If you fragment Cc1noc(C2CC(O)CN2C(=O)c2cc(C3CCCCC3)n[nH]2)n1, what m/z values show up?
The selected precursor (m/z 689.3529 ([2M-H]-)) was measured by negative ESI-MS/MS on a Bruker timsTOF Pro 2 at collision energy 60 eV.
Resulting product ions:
strong (>30%): 344.171 [C17H22N5O3-]
medium (5-30%): 149.108 [C9H13N2-] 174.101 193.100 [C10H13N2O2-] 204.114 [C11H14N3O-]
weak (<5%): 192.114 [C10H14N3O-]
